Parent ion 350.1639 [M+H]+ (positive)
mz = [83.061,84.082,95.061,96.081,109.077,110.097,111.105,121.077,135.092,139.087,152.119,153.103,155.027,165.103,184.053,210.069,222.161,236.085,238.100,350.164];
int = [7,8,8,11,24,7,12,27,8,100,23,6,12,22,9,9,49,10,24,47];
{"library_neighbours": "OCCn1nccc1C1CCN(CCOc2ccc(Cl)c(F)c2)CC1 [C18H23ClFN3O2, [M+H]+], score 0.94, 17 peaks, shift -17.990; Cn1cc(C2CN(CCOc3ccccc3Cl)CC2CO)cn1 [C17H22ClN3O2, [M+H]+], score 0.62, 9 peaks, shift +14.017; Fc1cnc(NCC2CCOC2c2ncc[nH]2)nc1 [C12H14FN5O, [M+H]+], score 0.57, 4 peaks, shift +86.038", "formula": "C18H24ClN3O2", "fragments": "238.100 C13H17ClNO+, 222.161 C12H20N3O+, 155.027 C8H8ClO+, 152.119 C8H14N3+, 139.087 C7H11N2O+, 111.105 C7H13N+, 109.077 C6H9N2+, 96.081 C6H10N+", "smiles": "OCCn1nccc1C1CCN(CCOc2ccc(Cl)cc2)CC1", "instrument": "Bruker timsTOF Pro 2", "collision_energy": "40 eV", "ccs": "191.1"}
